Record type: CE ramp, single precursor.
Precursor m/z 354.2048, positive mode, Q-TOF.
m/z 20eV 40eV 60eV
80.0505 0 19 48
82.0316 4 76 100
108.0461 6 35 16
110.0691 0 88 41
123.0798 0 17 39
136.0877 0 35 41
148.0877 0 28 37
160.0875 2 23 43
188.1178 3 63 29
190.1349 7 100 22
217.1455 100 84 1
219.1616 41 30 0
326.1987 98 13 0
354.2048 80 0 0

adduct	[M+H]+
formula	C18H23N7O
smiles	O=C(c1cn(C2CC2)nn1)N1CC(c2nc(C3CC3)n[nH]2)C(C2CC2)C1
